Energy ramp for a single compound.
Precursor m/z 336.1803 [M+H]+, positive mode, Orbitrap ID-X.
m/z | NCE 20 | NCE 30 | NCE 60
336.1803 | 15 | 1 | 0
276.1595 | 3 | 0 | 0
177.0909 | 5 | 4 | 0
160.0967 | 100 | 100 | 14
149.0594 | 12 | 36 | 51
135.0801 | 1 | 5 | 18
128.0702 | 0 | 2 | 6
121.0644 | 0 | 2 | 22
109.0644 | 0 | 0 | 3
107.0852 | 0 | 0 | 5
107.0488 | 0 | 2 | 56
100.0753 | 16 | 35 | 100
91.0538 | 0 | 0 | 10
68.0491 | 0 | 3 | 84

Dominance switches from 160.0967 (C7H14NO3+) to 100.0753 (C5H10NO+) across the collision energy range.
formula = C18H25NO5
smiles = CCOc1ccccc1CCC(=O)N1CC(OC)CC1C(=O)OC
